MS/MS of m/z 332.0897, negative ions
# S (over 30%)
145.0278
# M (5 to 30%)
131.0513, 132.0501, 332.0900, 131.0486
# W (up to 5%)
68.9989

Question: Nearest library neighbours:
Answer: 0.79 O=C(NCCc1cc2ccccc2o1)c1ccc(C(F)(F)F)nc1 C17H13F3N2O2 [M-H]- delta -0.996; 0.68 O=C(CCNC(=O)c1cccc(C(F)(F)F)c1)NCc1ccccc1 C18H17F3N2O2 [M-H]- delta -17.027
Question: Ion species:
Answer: [M-H]-
Question: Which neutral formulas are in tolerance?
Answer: C9H21Cl2N5O4 (-0.2 ppm), C18H14F3NO2 (-2.1 ppm), C14H24NO2PS2 (-4.9 ppm), C10H16ClN7O4 (+5.2 ppm), C10H13F2N7O4 (-8.2 ppm); 71 CHNOPSFCl formulas within 10 ppm
Question: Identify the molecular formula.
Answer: C18H14F3NO2
Question: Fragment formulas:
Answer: 145.0278 C7H4F3-, 131.0486 C9H7O-
Question: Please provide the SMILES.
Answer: O=C(NCCc1cc2ccccc2o1)c1ccccc1C(F)(F)F
Question: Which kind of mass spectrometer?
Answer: Bruker timsTOF Pro 2
Question: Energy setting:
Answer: stepped 20/40/60 eV
Question: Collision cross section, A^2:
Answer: 176.3
